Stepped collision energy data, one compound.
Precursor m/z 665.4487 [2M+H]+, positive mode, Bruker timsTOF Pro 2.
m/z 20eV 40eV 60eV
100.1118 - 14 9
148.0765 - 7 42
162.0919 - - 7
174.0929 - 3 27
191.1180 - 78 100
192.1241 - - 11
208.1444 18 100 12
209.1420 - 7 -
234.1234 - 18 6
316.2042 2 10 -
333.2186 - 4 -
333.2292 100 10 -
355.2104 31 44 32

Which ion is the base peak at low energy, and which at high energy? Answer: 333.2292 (C18H29N4O2+) and 191.1180 (C11H15N2O+), respectively.
Formula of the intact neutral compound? C18H28N4O2
Putative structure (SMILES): CC(N)c1ccc(C(=O)NCCNC(=O)NC2CCCCC2)cc1
Chemical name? 4-(1-aminoethyl)-N-{2-[(cyclohexylcarbamoyl)amino]ethyl}benzamide
